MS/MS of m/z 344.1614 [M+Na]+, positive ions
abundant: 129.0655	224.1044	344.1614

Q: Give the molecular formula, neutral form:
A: C21H23NO2
Q: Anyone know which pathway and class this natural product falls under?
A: Alkaloids > Lysine alkaloids
Q: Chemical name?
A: 2-(6-phenacylpiperidin-2-yl)-1-phenylethanone
Q: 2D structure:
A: O=C(CC1CCCC(CC(=O)c2ccccc2)N1)c1ccccc1
Q: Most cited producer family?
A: Campanulaceae
Q: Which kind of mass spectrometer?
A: Orbitrap ID-X
Q: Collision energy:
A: NCE 20
